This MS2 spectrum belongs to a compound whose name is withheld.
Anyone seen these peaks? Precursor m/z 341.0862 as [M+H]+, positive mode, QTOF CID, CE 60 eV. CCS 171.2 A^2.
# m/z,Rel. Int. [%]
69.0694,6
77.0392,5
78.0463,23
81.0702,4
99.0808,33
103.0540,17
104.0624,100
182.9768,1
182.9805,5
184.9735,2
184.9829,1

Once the [M+H]+ adduct is accounted for, M = 341.0862 - 1.0073 = 340.0789 Da.
The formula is C15H21BrN2O2 (+0.8 ppm, RDBE 6).
Main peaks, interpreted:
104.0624 C8H8+, loss of C7H14BrN2O2
103.0540 C8H7+, loss of C7H15BrN2O2
99.0808 C6H11O+, loss of C9H11BrN2O
78.0463 C6H6+, loss of C9H16BrN2O2
69.0694 C5H9+, loss of C10H13BrN2O2
Fragment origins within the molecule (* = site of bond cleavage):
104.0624 *c1ccc(C(*)C)cc1
103.0540 *c1ccc(C(*)C)cc1
99.0808 *CC1CCOCC1
78.0463 *c1ccc(*)cc1
Result: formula C15H21BrN2O2, SMILES CC(NC(=O)NCC1CCOCC1)c1ccc(Br)cc1
